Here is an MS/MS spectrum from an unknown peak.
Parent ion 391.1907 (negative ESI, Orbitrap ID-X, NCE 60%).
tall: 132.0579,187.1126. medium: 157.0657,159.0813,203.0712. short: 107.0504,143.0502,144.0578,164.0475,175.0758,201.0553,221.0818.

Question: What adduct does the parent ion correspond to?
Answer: [M-H]-
Question: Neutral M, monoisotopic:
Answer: 392.1988
Question: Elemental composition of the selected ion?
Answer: C25H27O4-
Question: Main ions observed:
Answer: 203.0712 C12H11O3-, 187.1126 C13H15O-, 164.0475 C9H8O3-, 159.0813 C11H11O-, 157.0657 C11H9O-, 132.0579 C9H8O-
Question: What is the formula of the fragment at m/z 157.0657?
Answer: C11H9O-
Question: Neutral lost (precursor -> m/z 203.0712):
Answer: C13H16O
Question: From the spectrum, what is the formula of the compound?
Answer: C25H28O4
Question: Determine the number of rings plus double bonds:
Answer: 12
Question: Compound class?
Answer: Flavonoids
Question: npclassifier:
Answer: Shikimates and Phenylpropanoids > Flavonoids > Flavanones
Question: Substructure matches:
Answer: ketone, phenol, benzene ring, prenyl
Question: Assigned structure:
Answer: CC(C)=CCc1cc(C2CC(=O)c3ccc(O)c(CC=C(C)C)c3O2)ccc1O
Question: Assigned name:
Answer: Glabrol
